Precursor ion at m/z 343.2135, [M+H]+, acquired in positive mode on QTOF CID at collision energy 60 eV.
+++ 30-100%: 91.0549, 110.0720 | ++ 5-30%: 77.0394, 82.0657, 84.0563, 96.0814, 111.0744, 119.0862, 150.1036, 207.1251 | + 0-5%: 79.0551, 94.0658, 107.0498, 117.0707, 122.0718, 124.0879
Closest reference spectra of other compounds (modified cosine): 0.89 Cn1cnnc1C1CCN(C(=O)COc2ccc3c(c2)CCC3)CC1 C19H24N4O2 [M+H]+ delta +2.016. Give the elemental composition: C19H26N4O2. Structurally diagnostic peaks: 91.0549 = benzyl/tropylium; 77.0394 = phenyl. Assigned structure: CC(C)c1cccc(OCC(=O)N2CCC(c3nncn3C)CC2)c1. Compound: 1-[4-(4-methyl-4H-1,2,4-triazol-3-yl)piperidin-1-yl]-2-[3-(propan-2-yl)phenoxy]ethan-1-one.
